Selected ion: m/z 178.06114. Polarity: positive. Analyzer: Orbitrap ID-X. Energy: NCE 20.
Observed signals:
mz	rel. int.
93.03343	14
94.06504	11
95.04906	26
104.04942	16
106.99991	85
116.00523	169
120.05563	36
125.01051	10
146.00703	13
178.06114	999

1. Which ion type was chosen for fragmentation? [M+H]+
2. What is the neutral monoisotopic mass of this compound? 177.0538
3. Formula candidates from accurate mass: C8H7N3O2 (+0.2 ppm)
4. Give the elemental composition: C8H7N3O2
5. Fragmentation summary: 120.05563 C6H6N3+
6. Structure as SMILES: c12ccccc1nnn2CC(=O)O
